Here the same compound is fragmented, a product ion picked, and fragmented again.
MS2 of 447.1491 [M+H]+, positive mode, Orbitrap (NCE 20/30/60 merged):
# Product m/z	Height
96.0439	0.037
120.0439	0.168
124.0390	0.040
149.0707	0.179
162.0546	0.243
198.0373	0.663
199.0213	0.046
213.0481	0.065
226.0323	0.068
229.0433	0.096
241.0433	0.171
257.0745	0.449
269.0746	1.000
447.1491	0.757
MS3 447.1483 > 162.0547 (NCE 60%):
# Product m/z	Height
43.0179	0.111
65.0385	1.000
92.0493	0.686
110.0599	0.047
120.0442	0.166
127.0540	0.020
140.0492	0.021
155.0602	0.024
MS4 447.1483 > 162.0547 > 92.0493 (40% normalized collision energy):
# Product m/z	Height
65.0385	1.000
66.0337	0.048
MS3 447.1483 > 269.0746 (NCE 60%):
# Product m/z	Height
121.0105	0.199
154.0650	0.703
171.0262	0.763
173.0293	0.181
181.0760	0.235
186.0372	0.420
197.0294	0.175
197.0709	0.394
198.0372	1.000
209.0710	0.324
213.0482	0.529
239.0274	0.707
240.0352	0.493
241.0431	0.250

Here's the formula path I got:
C24H23N4O3S+ -(C15H15N3OS)-> C9H8NO2+ -(C3H2O2)-> C6H6N+
C24H23N4O3S+ -(C9H10N2O2)-> C15H13N2OS+
- Elemental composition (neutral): C24H22N4O3S
- What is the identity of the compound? 4-ACETAMIDO-N-[(6-ETHYL-5-OXO-5,6-DIHYDROPYRIDO[2,3-B][1,5]BENZOTHIAZEPIN-9-YL)METHYL]BENZAMIDE
- Canonical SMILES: CCN1C(=O)c2cccnc2Sc2cc(CNC(=O)c3ccc(NC(C)=O)cc3)ccc21
